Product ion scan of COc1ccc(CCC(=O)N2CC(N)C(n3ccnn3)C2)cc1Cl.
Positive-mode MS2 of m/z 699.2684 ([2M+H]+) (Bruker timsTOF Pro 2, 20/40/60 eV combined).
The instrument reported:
strong (>30%): 350.1380
medium (5-30%): 85.0771 97.0764 109.0772 126.1027 155.0272
weak (<5%): 68.0491
Ion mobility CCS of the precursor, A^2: 240.8
